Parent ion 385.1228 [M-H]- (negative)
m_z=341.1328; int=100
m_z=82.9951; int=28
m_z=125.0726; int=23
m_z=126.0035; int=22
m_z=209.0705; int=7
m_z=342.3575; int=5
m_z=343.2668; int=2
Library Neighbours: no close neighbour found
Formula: C20H22N2O4S
Fragments: 341.1328 C19H21N2O2S-; 126.0035 C5H4NOS-; 125.0726 C6H9N2O-; 82.9951 C4H3S-
Neutral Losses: CO2 (carbon dioxide) to 341.1328
Smiles: O=C(O)c1ccc(C(=O)NC2CCN(C(=O)CCc3ccccc3)CC2)s1
Instrument: Bruker timsTOF Pro 2
Collision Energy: 40 eV
Ccs: 212.2
